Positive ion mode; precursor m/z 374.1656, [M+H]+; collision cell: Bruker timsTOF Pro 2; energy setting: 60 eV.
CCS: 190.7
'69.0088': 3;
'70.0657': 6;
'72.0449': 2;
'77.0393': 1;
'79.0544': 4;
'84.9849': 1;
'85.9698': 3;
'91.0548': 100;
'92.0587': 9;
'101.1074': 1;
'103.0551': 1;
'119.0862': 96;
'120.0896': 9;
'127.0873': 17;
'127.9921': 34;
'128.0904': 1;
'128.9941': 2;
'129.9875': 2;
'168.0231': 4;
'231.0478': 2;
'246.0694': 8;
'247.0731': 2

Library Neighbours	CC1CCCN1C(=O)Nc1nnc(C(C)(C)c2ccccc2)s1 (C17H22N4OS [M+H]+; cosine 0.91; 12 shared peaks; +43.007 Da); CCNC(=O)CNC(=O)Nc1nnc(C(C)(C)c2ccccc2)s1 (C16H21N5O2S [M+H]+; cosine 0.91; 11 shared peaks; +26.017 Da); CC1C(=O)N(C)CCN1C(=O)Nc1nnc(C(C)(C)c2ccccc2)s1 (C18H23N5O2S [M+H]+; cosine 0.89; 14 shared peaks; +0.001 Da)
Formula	C18H23N5O2S
Groups	lactam; urea; benzene ring
Smiles	CN1CCCN(C(=O)Nc2nnc(C(C)(C)c3ccccc3)s2)CC1=O
